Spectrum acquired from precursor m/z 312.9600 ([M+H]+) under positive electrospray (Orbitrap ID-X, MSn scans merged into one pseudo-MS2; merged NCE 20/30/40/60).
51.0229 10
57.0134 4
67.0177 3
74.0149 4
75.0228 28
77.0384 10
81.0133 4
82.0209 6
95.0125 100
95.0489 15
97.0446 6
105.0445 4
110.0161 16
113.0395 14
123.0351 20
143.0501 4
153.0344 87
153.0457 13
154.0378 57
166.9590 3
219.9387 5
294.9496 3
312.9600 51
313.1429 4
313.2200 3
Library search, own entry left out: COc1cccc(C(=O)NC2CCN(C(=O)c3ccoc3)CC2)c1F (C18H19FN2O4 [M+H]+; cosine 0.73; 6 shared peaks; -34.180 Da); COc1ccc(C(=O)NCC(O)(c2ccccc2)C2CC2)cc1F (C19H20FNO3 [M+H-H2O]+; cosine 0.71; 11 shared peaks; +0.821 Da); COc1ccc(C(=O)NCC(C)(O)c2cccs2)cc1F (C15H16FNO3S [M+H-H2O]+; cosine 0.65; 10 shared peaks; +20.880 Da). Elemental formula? C12H6Cl2N2O2S. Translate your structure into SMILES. O=C(Nc1nc2c(Cl)ccc(Cl)c2s1)c1ccco1.
